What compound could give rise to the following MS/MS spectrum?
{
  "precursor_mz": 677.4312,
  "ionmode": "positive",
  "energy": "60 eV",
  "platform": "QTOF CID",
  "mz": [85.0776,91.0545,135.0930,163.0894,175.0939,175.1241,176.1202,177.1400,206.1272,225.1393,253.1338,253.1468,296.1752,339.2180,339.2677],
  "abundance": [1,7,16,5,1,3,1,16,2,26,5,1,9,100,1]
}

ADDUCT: [2M+H]+
DIAGNOSTIC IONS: 91.0545 = benzyl/tropylium
FORMULA: C20H26N4O
GROUPS: amide; tertiary amine; benzene ring; piperazine; pyrazole
SMILES: O=C(Cc1cnn2c1CCCC2)N1CCN(Cc2ccccc2)CC1
